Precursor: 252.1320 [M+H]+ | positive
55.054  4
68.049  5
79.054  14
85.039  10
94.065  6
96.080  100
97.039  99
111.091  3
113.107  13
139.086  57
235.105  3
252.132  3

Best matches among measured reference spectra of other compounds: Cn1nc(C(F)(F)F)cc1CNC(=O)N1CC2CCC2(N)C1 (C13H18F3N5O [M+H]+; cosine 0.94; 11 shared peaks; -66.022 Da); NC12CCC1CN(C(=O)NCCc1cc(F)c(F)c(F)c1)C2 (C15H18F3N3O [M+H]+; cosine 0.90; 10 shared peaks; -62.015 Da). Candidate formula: C10H16F3N3O. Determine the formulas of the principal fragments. 139.086 C7H11N2O+; 97.039 C4H5N2O+; 96.080 C6H10N+. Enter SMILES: N(CCC(F)(F)F)C(=O)N1CC2CCC2(N)C1. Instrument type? Orbitrap ID-X. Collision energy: NCE 30%.
